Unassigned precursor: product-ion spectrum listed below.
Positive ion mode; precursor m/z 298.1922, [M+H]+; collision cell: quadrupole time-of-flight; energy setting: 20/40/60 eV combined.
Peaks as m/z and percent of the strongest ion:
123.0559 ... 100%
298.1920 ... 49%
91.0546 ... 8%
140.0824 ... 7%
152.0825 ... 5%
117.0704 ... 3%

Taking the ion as [M+H]+, the neutral mass is 298.1922 - 1.0073 = 297.1849 Da.
Entry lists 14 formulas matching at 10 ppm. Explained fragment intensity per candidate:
C15H24FN3O2 -1.1 ppm, 100%
C18H23N3O +2.7 ppm, 100%
C11H20FN9 +7.9 ppm, 9%
C15H27N3OS -8.6 ppm, 100%
Tie-break: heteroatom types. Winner C18H23N3O (+2.7 ppm, RDBE 9); runner-up C15H24FN3O2 needs more element kinds.
Diagnostic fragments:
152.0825 C7H10N3O+, loss of C11H14
140.0824 C6H10N3O+, loss of C12H14
123.0559 C6H7N2O+, loss of C12H17N
117.0704 C9H9+, loss of C9H15N3O
91.0546 C7H7+, loss of C11H17N3O; benzyl/tropylium
Parts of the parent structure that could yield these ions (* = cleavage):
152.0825 *CN(*)C(=O)c1cc(C)n(C)n1
140.0824 *N(*)C(=O)c1cc(C)n(C)n1
123.0559 *C(=O)c1cc(C)n(C)n1
117.0704 *C(*)(C)Cc1ccccc1
Hence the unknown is Cc1cc(C(=O)N2CCCC2(C)Cc2ccccc2)nn1C, corresponding to C18H23N3O.
